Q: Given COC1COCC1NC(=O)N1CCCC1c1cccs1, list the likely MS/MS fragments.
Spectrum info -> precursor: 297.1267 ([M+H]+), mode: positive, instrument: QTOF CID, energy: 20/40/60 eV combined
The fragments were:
70.066 55 C4H8N+
77.039 5
91.055 9
93.071 3
97.011 48 C5H5S+
103.055 22
109.011 4 C6H5S+
118.087 8 C5H12NO2+
122.019 4 C7H6S+
135.027 13 C8H7S+
137.042 100 C8H9S+
180.048 64 C9H10NOS+
213.124 9 C10H17N2O3+
297.127 22 C14H21N2O3S+
